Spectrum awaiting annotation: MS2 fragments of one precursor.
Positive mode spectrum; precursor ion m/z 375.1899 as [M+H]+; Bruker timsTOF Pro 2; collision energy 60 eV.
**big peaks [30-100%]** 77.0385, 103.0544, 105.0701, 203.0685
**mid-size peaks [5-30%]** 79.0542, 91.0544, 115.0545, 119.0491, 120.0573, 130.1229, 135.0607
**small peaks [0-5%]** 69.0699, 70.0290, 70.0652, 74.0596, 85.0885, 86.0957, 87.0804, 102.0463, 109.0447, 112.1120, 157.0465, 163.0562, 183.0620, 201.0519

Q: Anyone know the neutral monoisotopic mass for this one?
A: 374.1817
Q: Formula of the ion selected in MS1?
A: C18H26F3N2O3+
Q: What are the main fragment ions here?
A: 203.0685 C10H10F3O+; 120.0573 C8H8O+; 115.0545 C9H7+; 105.0701 C8H9+; 103.0544 C8H7+; 91.0544 C7H7+; 79.0542 C6H7+; 77.0385 C6H5+
Q: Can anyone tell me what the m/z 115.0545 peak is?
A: C9H7+
Q: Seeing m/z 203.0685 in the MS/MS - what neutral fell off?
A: C8H16N2O2
Q: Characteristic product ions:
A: 91.0544 = benzyl/tropylium, 77.0385 = phenyl
Q: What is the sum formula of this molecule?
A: C18H25F3N2O3
Q: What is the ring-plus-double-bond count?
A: 6
Q: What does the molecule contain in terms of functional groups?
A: urea; benzene ring; morpholine; trifluoromethyl
Q: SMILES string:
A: CCC1(C)CN(C(=O)NC(C)c2ccc(OCC(F)(F)F)cc2)CCO1
